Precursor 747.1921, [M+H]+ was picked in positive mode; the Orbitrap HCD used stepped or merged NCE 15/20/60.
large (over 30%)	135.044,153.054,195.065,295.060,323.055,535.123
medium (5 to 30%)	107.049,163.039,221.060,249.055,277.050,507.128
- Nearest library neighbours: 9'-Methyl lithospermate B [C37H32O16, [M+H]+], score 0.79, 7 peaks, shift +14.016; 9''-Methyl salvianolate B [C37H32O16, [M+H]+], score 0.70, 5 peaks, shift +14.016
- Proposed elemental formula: C38H34O16
- Fragment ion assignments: 535.123 C28H23O11+; 323.055 C18H11O6+; 295.060 C17H11O5+; 249.055 C16H9O3+; 221.060 C15H9O2+; 195.065 C10H11O4+; 153.054 C8H9O3+; 135.044 C8H7O2+
- Rings/DBs: 22
- Superclass/class: Phenylpropanoids and polyketides > 2-arylbenzofuran flavonoids
- Predicted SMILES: COC(=O)C(Cc1ccc(O)c(O)c1)OC(=O)C=Cc1ccc(O)c2c1C(C(=O)OC(Cc1ccc(O)c(O)c1)C(=O)OC)C(c1ccc(O)c(O)c1)O2
- What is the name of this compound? Dimethyl lithospermate B
- From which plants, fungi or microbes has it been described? Salvia przewalskii, Cynoglossum stylosum
